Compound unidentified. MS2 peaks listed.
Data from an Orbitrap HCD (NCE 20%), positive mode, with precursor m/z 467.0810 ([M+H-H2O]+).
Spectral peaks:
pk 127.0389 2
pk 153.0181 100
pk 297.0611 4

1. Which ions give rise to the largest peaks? 297.0611 C13H13O8+, 153.0181 C7H5O4+
2. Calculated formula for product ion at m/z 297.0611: C13H13O8+
3. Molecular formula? C20H20O14
4. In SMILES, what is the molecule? O1C(COC(=O)c2cc(O)c(O)c(O)c2)C(O)C(O)(COC(=O)c2cc(O)c(O)c(O)c2)C1O
5. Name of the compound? Hamamelitannin
6. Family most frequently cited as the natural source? Hamamelidaceae
